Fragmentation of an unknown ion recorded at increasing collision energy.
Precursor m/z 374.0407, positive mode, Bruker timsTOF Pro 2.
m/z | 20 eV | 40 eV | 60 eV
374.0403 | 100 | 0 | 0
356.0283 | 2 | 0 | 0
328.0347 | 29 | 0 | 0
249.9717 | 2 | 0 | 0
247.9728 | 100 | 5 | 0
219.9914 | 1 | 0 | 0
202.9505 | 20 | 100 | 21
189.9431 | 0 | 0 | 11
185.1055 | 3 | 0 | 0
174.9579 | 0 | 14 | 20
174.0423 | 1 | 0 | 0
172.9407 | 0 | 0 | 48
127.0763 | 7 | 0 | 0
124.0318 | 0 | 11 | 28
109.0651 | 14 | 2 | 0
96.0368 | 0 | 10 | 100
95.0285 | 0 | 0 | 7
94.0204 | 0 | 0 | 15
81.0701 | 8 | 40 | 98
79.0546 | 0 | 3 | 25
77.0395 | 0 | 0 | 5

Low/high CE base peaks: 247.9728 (C8H8BrFNO2+) / 96.0368 (C6H5F+).
adduct	[M+H]+
fragments	328.0347 C14H16BrFNO2+, 247.9728 C8H8BrFNO2+, 202.9505 C7H5BrFO+, 174.9579 C6H5BrF+, 172.9407 C6H3BrF+, 124.0318 C7H5FO+, 109.0651 C7H9O+, 96.0368 C6H5F+
formula	C15H17BrFNO4
smiles	O=C(COc1ccc(Br)cc1F)NC1CCC(C(=O)O)CC1
